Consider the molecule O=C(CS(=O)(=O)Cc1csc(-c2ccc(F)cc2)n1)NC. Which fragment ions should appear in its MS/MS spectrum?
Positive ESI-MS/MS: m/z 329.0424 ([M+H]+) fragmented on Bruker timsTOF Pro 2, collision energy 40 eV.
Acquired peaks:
70.995 39
72.991 3
122.041 22
165.017 7
192.028 100
194.027 8
206.044 4
